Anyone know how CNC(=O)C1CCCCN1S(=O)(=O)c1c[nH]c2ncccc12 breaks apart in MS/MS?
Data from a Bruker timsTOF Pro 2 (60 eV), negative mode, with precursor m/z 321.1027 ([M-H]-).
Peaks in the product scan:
strong (>30%): 115.0305 116.0383
medium (5-30%): 132.0336
